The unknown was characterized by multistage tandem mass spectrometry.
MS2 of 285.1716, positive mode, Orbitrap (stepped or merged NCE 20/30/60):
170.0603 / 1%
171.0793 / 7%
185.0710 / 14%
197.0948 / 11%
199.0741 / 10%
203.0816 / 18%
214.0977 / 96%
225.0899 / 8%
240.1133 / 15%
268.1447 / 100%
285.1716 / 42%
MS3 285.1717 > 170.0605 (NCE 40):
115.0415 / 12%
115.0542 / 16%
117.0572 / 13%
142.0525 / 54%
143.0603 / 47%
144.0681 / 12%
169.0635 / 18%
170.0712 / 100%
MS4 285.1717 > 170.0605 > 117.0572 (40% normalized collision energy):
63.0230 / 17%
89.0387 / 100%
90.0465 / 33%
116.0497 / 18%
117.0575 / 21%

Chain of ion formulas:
C16H21N4O+ -(C5H13N3)-> C11H8NO+
Q: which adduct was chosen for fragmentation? [M+H]+. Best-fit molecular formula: C16H20N4O. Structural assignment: COc1ccc(-c2ccnc(N3CCC(N)CC3)n2)cc1.
